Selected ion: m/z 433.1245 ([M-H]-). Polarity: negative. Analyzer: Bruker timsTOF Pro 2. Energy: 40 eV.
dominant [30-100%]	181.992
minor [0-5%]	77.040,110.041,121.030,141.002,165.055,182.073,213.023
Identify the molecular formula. C21H23FN2O5S. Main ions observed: 181.992 C7H4NO3S-. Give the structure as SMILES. CCOC(=O)c1ccccc1S(=O)(=O)N1CCC(C(=O)Nc2ccc(F)cc2)CC1. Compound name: ethyl 2-({4-[(4-fluorophenyl)carbamoyl]piperidin-1-yl}sulfonyl)benzoate.
